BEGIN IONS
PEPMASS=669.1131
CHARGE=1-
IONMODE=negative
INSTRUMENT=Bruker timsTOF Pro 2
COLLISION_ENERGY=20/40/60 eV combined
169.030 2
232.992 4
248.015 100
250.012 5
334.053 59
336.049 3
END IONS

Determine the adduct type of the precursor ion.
[2M-H]-
Neutral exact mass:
335.0594
Give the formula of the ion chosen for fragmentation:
C26H35Cl2N2O10S2-
Assign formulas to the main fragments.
334.053 C13H17ClNO5S-, 248.015 C9H11ClNO3S-
Give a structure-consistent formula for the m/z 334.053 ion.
C13H17ClNO5S-
Provide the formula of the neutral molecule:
C13H18ClNO5S
Q: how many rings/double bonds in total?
5
SMILES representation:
CCN(C(C)CC(=O)O)S(=O)(=O)c1ccc(OC)c(Cl)c1
Known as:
3-(N-ethyl-3-chloro-4-methoxybenzenesulfonamido)butanoic acid
